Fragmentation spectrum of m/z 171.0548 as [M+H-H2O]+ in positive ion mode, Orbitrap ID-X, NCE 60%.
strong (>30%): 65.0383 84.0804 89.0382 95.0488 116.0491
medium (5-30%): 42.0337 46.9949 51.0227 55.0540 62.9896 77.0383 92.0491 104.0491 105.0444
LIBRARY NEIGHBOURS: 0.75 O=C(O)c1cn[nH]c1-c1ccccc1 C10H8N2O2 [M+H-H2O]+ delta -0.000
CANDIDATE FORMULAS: C7H12ClF3 (+0.7 ppm), C5H9ClN6 (+1.9 ppm), C10H8N2O2 (-2.6 ppm), C5H8F4N2O (+4.3 ppm)
FORMULA: C10H8N2O2
FRAGMENTS: 77.0383 C6H5+
GROUPS: carboxylic acid, benzene ring, imidazole
SMILES: O=C(O)c1cn(-c2ccccc2)cn1
NAME: 1-Phenyl-1H-imidazole-4-carboxylic acid
